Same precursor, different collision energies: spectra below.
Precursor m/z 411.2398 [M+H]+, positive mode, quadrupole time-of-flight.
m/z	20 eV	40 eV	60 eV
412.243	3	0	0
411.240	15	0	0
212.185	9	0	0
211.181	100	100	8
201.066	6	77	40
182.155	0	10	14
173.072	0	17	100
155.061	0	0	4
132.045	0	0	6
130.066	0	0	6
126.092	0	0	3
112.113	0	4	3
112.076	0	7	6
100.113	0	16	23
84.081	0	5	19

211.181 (C12H23N2O+) dominates at low energy and 173.072 (C10H9N2O+) at high energy.
Q: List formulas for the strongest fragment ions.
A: 211.181 C12H23N2O+, 201.066 C11H9N2O2+, 182.155 C11H20NO+, 173.072 C10H9N2O+, 100.113 C6H14N+, 84.081 C5H10N+
Q: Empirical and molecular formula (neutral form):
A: C23H30N4O3
Q: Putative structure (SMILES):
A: O=C(CCc1nc2ccccc2c(=O)[nH]1)N1CCC(C(=O)N2CCCCCC2)CC1
